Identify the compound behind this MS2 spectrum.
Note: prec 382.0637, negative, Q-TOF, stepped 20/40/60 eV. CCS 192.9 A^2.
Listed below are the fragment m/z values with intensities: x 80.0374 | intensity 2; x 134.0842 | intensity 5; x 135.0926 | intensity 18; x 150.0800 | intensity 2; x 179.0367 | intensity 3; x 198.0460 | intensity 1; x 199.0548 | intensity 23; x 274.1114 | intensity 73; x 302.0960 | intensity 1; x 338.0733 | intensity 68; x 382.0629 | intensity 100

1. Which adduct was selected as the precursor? [M-H]-
2. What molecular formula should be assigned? C16H18ClN3O4S
3. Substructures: carboxylic acid; aniline nitrogen; sulfonamide; benzene ring; imidazole; aryl chloride
4. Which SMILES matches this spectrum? CC1CCCc2nc(S(=O)(=O)N(C)c3cc(Cl)ccc3C(=O)O)cn21
5. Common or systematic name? 4-chloro-2-{N-methyl-5-methyl-5H,6H,7H,8H-imidazo[1,2-a]pyridine-2-sulfonamido}benzoic acid
